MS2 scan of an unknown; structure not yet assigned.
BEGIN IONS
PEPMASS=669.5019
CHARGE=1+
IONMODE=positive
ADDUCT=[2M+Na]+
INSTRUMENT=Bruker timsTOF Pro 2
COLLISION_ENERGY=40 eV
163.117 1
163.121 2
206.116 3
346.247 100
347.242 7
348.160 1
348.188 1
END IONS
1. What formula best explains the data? C18H33N3O2
2. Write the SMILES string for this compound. C(C=C)N1CCC(NC(=O)NCC(C)(O)C2CCCCC2)CC1
3. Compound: 1-(2-cyclohexyl-2-hydroxypropyl)-3-[1-(prop-2-en-1-yl)piperidin-4-yl]urea
